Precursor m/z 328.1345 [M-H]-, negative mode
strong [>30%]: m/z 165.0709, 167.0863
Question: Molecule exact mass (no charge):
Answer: 329.1416
Question: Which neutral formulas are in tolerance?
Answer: C22H19NO2 (+0.6 ppm), C14H29ClFNS2 (+1.2 ppm), C17H19F4NO (+4.6 ppm), C11H25Cl2N5O2 (+9.9 ppm); 48 CHNOPSFCl formulas within 10 ppm
Question: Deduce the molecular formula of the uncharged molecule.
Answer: C22H19NO2
Question: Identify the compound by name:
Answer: N-(2,3-dihydro-1-benzofuran-3-yl)-2,2-diphenylacetamide
Question: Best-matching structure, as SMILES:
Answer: C(C(=O)NC1COc2ccccc21)(c1ccccc1)c1ccccc1
Question: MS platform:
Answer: Bruker timsTOF Pro 2
Question: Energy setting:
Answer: 60 eV
Question: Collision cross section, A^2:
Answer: 184.1
